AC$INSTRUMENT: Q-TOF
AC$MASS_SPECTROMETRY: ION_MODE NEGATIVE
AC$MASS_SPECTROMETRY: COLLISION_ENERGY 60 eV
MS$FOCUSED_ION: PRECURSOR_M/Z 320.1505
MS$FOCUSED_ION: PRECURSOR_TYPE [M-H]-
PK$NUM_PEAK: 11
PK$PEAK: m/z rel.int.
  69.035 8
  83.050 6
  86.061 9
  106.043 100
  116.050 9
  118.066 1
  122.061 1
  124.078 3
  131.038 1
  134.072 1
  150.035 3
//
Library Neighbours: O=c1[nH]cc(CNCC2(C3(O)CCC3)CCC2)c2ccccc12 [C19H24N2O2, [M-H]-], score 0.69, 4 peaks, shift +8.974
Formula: C17H23NO5
Groups: carboxylic acid; amide; alcohol; methoxy; benzene ring
Smiles: C1(O)CCC(C(=O)NCCc2ccc(C(=O)O)cc2OC)CC1
